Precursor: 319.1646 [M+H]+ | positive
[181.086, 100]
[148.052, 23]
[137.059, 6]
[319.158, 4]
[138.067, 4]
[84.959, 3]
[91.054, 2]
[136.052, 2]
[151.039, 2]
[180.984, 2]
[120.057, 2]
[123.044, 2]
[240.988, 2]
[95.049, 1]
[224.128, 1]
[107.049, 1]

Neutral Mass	318.1580
Candidate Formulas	C11H23N6O3P (+1.3 ppm), C17H22N2O4 (-2.0 ppm), C8H24FN6O4P (-2.3 ppm), C10H22N8O2S (-4.1 ppm); 18 CHNOPSFCl formulas within 5 ppm
Formula	C17H22N2O4
Diagnostic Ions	91.054 = benzyl/tropylium
Smiles	COc1cc(CNCCOc2ccccn2)cc(OC)c1OC
Instrument	Orbitrap ID-X
Collision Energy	NCE 15/20/60 merged
